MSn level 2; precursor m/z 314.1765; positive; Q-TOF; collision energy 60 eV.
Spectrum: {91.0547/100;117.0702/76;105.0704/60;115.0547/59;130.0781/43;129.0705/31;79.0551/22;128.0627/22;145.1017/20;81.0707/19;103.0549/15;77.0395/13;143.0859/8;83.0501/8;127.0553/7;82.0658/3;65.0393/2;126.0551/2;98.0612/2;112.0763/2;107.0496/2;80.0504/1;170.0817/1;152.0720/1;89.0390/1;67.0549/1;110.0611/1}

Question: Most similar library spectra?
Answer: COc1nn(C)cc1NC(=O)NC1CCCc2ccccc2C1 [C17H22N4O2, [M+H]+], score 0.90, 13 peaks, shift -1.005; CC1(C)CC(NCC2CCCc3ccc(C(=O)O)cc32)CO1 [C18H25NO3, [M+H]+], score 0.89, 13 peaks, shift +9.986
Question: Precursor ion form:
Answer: [M+H-H2O]+
Question: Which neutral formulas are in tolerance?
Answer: C9H26FN7O3S (-1.2 ppm), C19H25NO4 (+4.3 ppm), C14H23F2N5O2 (-6.6 ppm), C13H26N5O3P (+7.4 ppm), C15H27FN3O2P (-8.2 ppm); 28 CHNOPSFCl formulas within 10 ppm
Question: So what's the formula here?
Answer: C19H25NO4
Question: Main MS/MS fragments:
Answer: 130.0781 C10H10+, 129.0705 C10H9+, 117.0702 C9H9+, 115.0547 C9H7+, 91.0547 C7H7+
Question: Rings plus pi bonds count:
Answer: 8
Question: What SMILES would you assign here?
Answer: CC1(C)CN(C(=O)C2(CC(=O)O)CCOCC2)C1c1ccccc1
